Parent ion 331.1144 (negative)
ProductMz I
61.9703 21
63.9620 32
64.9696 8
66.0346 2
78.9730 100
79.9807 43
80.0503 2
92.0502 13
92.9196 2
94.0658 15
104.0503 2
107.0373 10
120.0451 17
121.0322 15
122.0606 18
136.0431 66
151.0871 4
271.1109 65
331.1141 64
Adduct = [M-H]-
Neutral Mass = 332.1228
Candidate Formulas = C13H19F2N4O2P (+0.9 ppm), C15H25O4PS (+1.7 ppm), C14H24N2O3S2 (-3.5 ppm), C10H21FN2O9 (-4.3 ppm); 37 CHNOPSFCl formulas within 5 ppm
Formula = C14H24N2O3S2
Fragments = 271.1109 C12H19N2O3S-, 136.0431 C4H10NO2S-, 122.0606 C7H8NO-, 120.0451 C7H6NO-, 79.9807 H2NO2S-, 78.9730 HNO2S-, 63.9620 O2S-, 61.9703 NOS-
Rdbe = 4
Smiles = CC(C)CS(=O)(=O)NCC(c1ccoc1)N1CCSCC1
Instrument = Orbitrap ID-X, MSn scans merged into one pseudo-MS2
Collision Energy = NCE 20/30/40/60 merged
